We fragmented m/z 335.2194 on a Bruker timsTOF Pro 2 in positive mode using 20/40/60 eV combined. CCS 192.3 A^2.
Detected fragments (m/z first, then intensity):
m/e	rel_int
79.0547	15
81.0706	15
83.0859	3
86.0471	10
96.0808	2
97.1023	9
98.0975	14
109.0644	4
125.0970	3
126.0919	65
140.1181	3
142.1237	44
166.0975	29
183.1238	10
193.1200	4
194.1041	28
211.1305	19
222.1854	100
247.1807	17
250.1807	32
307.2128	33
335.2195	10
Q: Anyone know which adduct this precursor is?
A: [M+H]+
Q: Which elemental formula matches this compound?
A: C16H26N6O2
Q: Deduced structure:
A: O=C(CC1CCCCC1)NC1CCC(C(=O)Nc2nnn[nH]2)CC1
